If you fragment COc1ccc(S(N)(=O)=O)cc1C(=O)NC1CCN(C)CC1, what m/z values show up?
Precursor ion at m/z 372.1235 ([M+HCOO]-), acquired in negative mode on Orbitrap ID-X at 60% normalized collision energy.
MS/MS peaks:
• 312.1016 100 (C13H18N3O4S-)
• 233.1287 80 (C13H17N2O2-)
• 232.1208 15
• 197.9858 11 (C7H4NO4S-)
• 172.0067 8 (C6H6NO3S-)
• 93.0340 27 (C6H5O-)
• 77.9649 94 (NO2S-)
• 44.9977 25
